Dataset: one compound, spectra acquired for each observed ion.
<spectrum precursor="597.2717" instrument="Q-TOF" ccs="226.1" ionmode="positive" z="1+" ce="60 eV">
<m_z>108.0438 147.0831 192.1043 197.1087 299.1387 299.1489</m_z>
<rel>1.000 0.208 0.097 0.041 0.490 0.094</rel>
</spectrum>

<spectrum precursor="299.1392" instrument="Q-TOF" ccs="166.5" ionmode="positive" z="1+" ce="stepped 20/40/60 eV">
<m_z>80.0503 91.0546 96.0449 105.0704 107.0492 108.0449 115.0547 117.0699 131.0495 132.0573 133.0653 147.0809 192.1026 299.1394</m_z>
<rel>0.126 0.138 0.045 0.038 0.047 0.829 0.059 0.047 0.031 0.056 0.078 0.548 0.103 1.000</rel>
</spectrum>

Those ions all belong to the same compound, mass 298.1322 from 597.2717 as [2M+H]+; 298.1319 from 299.1392 as [M+H]+.
1. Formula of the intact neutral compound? C17H18N2O3
2. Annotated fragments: from the [2M+H]+ precursor, 299.1387 C17H19N2O3+; 197.1087 C13H13N2+; 108.0438 C6H6NO+
3. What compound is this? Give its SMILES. COc1ccc2c(c1)C(C(=O)NCc1ccc(O)nc1)CC2
